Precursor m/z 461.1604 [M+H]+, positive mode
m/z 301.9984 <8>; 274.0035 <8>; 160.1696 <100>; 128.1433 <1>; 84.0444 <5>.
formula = C21H30Cl2N2O5
fragments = 301.9984 C12H10Cl2NO4+, 274.0035 C11H10Cl2NO3+, 160.1696 C9H22NO+, 84.0444 C4H6NO+
class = Carboxylic acids and derivatives / Amino acids, peptides, and analogues
name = Loxiglumide
smiles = CCCCCN(CCCOC)C(=O)C(CCC(=O)O)NC(=O)c1ccc(Cl)c(Cl)c1
instrument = Orbitrap ID-X
collision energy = 20% (normalized)
